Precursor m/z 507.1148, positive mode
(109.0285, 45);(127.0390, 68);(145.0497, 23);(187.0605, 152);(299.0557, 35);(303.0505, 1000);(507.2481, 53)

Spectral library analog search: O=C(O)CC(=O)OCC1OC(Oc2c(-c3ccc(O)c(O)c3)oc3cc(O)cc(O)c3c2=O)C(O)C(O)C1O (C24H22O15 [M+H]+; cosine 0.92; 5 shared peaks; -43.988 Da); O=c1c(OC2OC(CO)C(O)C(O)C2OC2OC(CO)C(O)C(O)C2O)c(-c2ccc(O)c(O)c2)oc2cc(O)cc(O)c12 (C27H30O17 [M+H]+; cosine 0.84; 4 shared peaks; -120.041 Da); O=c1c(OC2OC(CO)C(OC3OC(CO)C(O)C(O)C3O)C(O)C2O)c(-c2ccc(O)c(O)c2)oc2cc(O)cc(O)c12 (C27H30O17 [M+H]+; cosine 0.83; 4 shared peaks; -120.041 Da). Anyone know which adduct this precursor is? [M+H]+. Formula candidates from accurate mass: C30H16F2N2O4 (-0.6 ppm), C18H16F6N8OS (+0.6 ppm), C19H25Cl2FN6O3S (+1.0 ppm), C23H22O13 (+2.9 ppm), C11H21Cl2F5N10O3 (-4.0 ppm); 282 CHNOPSFCl formulas within 5 ppm. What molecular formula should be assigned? C23H22O13. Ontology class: Phenylpropanoids and polyketides > Flavonoids > Flavonoid glycosides. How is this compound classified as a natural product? Shikimates and Phenylpropanoids > Flavonoids > Flavonols. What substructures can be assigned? ester; phenol; alcohol; glycoside; benzene ring. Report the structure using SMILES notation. CC(=O)OCC1OC(Oc2c(-c3ccc(O)c(O)c3)oc3cc(O)cc(O)c3c2=O)C(O)C(O)C1O. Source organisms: Morus alba, Consolida oliveriana, Morus indica, Morus bombycis, among others. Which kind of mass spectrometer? Orbitrap ID-X. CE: 20% (normalized).
